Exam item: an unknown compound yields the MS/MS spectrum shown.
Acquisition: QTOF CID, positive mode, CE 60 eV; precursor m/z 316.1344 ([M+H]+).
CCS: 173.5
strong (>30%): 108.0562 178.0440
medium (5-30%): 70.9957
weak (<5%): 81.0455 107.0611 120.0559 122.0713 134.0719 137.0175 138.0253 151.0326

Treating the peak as [M+H]+ leaves a neutral of 316.1344 - 1.0073 = 315.1271 Da.
Within 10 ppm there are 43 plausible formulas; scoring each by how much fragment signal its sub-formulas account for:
C14H17N7S +1.6 ppm, 100%
C13H22ClN5S -4.2 ppm, 100%
C11H21N7S2 -9.1 ppm, 100%
The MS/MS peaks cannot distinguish C14H17N7S from C11H21N7S2. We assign C14H17N7S (+1.6 ppm error, RDBE 10).
Which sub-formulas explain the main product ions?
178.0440 C8H8N3S+, loss of C6H10N4
151.0326 C7H7N2S+, loss of C7H11N5
137.0175 C6H5N2S+, loss of C8H13N5
108.0562 C5H6N3+, loss of C9H12N4S
Which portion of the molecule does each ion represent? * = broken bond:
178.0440 *Cc1csc(-c2ccn(C)n2)n1
108.0562 *CCC(*)c1ncn[nH]1
Match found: C14H17N7S / C1CC(c2ncn[nH]2)N(Cc2csc(-c3ccn(C)n3)n2)C1
